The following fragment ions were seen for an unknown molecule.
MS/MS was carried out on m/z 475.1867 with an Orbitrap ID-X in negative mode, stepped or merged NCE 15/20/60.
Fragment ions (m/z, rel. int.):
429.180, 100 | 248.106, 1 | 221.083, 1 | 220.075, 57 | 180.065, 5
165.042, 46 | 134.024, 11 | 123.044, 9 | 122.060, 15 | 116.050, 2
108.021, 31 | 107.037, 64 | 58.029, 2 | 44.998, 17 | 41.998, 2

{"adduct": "[M+HCOO]-", "neutral_mass": "430.1893", "precursor_ion": "C27H27N2O6-", "formula": "C26H26N2O4", "smiles": "c1cc(OCC(=O)NCC(c2ccc(OC)cc2)c2c[nH]c3ccccc23)ccc1OC"}
